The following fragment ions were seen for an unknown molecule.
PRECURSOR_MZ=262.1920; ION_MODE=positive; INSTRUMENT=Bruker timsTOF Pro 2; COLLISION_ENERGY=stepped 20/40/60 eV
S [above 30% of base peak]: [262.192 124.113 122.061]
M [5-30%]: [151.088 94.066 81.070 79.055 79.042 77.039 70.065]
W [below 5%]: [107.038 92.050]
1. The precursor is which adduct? [M+H]+
2. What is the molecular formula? C15H23N3O
3. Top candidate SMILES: COc1cccc(CNCC2CN3CCC2CC3)n1
4. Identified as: ({1-azabicyclo[2.2.2]octan-3-yl}methyl)[(6-methoxypyridin-2-yl)methyl]amine
